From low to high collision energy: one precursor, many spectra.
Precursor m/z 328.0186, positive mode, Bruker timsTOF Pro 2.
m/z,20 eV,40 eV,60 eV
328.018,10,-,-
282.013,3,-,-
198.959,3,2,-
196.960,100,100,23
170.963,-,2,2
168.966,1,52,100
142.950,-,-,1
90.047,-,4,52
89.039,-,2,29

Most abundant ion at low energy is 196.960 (C8H6BrO+); at high energy it is 168.966 (C7H6Br+).
The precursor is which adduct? [M+H]+. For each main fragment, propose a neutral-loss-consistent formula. 196.960 C8H6BrO+, 168.966 C7H6Br+, 90.047 C7H6+, 89.039 C7H5+. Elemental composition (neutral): C13H14BrNO4. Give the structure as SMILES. Cc1cc(Br)ccc1C(=O)N1CCOC(C(=O)O)C1. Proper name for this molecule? 4-(4-bromo-2-methylbenzoyl)morpholine-2-carboxylic acid.
